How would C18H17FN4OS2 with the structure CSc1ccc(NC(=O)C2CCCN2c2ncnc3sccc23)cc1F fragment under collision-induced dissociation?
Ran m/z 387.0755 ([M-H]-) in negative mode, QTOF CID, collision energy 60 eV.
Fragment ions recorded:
# 30-100%
141.0058 [C6H4FNS-] 167.9926 [C7H3FNOS-]
# 5-30%
119.9913 [C6H2NS-] 135.0025 [C6H3N2S-] 139.9979 [C6H3FNS-] 149.0177 [C7H5N2S-] 176.0290 [C8H6N3S-]
# 0-5%
92.9807 107.9905 150.0130 [C6H4N3S-]
Ion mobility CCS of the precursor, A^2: 201.1
